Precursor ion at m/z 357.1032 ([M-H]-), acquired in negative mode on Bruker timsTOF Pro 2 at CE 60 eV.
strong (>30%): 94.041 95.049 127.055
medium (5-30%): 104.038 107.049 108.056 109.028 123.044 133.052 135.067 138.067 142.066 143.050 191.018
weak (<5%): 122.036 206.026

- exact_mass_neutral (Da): 358.1100
- Chemical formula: C17H18N4O3S
- Can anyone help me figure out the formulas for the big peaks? 138.067 C6H8N3O-; 135.067 C6H7N4-; 127.055 C10H7-; 108.056 C5H6N3-; 94.041 C4H4N3-
- Write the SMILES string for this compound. COC1CN(S(=O)(=O)c2ccc3ccccc3c2)CC1c1c[nH]nn1
- What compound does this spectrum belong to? 4-[(3S,4S)-4-methoxy-1-(naphthalene-2-sulfonyl)pyrrolidin-3-yl]-1H-1,2,3-triazole
